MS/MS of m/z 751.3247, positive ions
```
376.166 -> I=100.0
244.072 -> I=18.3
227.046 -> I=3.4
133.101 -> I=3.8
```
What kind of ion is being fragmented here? [2M+H]+. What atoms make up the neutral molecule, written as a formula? C22H21N3O3. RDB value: 14. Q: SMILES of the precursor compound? CCc1ccc(C(C)NC(=O)Cn2cnc3c(oc4ccccc43)c2=O)cc1. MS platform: Bruker timsTOF Pro 2. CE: 20 eV. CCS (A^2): 265.8.
